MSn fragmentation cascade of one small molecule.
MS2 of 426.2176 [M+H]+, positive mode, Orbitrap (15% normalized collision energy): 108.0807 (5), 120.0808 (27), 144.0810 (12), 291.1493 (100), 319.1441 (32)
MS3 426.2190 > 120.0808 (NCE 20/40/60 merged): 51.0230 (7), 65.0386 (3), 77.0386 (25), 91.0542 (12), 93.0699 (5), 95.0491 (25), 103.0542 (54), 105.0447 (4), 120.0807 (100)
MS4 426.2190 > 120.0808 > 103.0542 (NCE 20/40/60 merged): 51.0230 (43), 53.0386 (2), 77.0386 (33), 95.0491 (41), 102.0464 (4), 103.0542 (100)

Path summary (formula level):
C27H28N3O2+ -(C19H18N2O2)-> C8H10N+ -(H3N)-> C8H7+
Formula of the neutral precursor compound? C27H27N3O2. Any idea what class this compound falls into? Organic acids and derivatives > Carboxylic acids and derivatives > Amino acids, peptides, and analogues. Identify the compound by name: pf74. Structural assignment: c1(CC(NC(=O)Cc2c(C)[nH]c3ccccc23)C(=O)N(C)c2ccccc2)ccccc1.
